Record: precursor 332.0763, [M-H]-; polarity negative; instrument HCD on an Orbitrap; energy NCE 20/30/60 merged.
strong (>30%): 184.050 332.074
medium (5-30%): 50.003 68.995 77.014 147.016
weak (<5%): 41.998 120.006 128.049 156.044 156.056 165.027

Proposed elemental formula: C15H10F3N5O. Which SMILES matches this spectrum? O=C(Nc1ccc(-c2ccn[nH]2)cc1)c1nccc(C(F)(F)F)n1.
